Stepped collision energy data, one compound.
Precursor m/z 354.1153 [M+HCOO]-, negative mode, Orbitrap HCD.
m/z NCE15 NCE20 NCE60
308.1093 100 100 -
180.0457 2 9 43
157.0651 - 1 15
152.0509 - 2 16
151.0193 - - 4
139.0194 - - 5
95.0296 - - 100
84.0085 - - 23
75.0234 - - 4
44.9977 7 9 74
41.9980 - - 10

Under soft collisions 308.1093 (C19H15FNO2-) leads; under hard collisions 95.0296 (C6H4F-) leads.
1. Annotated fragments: 308.1093 C19H15FNO2-; 95.0296 C6H4F-; 84.0085 C3H2NO2-
2. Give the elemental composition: C19H16FNO2
3. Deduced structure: O=C(NCC(O)c1cccc2ccccc12)c1cccc(F)c1
